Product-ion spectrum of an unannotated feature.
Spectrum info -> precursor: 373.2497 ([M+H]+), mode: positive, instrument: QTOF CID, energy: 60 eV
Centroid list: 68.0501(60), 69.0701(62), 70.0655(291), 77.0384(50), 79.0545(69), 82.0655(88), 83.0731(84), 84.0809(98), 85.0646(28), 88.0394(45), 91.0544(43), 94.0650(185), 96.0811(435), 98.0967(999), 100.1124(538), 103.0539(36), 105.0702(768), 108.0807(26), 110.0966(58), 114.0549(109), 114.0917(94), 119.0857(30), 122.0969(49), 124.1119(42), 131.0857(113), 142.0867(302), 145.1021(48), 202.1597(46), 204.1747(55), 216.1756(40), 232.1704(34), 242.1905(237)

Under [M+H]+, neutral M equals 373.2497 - 1.0073 = 372.2424 Da.
For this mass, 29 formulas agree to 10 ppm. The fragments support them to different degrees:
C22H32N2O3 +3.0 ppm, 100%
C16H33N6O2P +5.8 ppm, 100%
C15H29FN8O2 +7.2 ppm, 100%
Candidate C22H32N2O3 preferred (+3.0 ppm, RDBE 8); candidates such as C16H33N6O2P achieve the same coverage only with more heteroatom kinds.
Here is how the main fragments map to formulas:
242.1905 C17H24N+, loss of C5H9NO3
142.0867 C7H12NO2+, loss of C15H21NO
105.0702 C8H9+, loss of C14H24N2O3
100.1124 C6H14N+, loss of C16H19NO3
98.0967 C6H12N+, loss of C16H21NO3
96.0811 C6H10N+, loss of C16H23NO3
70.0655 C4H8N+, loss of C18H25NO3
Pieces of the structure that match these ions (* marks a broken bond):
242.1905 *CCC(*)N1CCC(CCc2ccc(C)cc2)CC1
105.0702 *Cc1ccc(C)cc1
100.1124 *CC1CCN(*)CC1
98.0967 *CC1CCN(*)CC1
Identity: 2-(3-{4-[2-(4-methylphenyl)ethyl]piperidin-1-yl}-2-oxoazepan-1-yl)acetic acid, C22H32N2O3, structure Cc1ccc(CCC2CCN(C3CCCCN(CC(=O)O)C3=O)CC2)cc1.
